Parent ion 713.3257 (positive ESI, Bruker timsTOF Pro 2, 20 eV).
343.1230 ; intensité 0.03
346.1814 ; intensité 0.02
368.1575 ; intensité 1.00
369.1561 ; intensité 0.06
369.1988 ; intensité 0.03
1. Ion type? [2M+Na]+
2. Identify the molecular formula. C18H23N3O4
3. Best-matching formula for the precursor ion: C36H46N6NaO8+
4. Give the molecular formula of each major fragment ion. 368.1575 C18H23N3NaO4+
